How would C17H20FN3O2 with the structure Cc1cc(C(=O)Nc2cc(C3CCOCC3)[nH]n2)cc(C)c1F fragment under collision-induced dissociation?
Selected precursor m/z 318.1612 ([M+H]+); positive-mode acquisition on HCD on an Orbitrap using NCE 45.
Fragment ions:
# BIG PEAKS [>30%]
151.0551
# MID-SIZE PEAKS [5-30%]
123.0601, 282.1397, 300.1505
# SMALL PEAKS [<5%]
141.0708, 270.1396
